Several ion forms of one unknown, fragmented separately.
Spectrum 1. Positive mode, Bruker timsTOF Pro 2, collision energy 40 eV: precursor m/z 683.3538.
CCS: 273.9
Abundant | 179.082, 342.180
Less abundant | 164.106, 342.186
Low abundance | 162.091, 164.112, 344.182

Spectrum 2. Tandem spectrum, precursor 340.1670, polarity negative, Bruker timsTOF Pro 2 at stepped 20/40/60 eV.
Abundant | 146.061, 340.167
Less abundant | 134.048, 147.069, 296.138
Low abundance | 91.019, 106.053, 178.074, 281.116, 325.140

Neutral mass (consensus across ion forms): 341.1733 from 683.3538 as [2M+H]+; 341.1743 from 340.1670 as [M-H]-
1. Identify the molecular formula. C19H23N3O3
2. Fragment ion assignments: from the [M-H]- precursor, 296.138 C17H18N3O2-, 147.069 C9H9NO-, 146.061 C9H8NO-, 134.048 C7H6N2O-, 91.019 C6H3O-
3. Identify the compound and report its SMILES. COc1ccc2c(c1)CCCN2C(=O)c1n[nH]c2c1CC(C)OC2C
